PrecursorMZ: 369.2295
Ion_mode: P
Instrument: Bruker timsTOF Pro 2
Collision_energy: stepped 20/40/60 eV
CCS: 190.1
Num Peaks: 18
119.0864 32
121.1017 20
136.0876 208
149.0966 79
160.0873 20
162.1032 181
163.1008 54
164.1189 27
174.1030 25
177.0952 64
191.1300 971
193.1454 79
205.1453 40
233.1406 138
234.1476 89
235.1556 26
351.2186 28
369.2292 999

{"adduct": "[M+H]+", "formula": "C21H28N4O2", "smiles": "c1(OCC(=O)N2CCCC(c3n[nH]c(C4CC4)n3)C2)c(C)cc(C)cc1C"}
